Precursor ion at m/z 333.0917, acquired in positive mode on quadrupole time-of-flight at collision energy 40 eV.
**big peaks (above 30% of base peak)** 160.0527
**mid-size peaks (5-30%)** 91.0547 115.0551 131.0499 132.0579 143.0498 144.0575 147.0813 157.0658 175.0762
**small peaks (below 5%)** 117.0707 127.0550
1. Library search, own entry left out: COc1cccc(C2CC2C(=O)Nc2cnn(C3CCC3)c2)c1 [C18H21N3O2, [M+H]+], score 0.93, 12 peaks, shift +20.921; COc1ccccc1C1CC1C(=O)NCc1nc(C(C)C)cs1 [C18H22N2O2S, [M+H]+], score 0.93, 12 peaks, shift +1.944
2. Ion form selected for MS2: [M+H]+
3. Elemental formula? C16H16N2O4S
4. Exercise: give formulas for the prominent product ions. 175.0762 C11H11O2+; 160.0527 C10H8O2+; 157.0658 C11H9O+; 147.0813 C10H11O+; 144.0575 C10H8O+; 132.0579 C9H8O+; 115.0551 C9H7+; 91.0547 C7H7+
5. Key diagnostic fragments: 91.0547 = benzyl/tropylium
6. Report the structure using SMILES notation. COc1ccccc1C1CC1C(=O)NCc1nc(C(=O)O)cs1
